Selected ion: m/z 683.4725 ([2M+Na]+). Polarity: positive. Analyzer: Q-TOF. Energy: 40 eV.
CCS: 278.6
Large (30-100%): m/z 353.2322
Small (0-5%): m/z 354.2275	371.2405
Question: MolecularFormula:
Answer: C19H30N4O
Question: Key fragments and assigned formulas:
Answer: 353.2322 C19H30N4NaO+
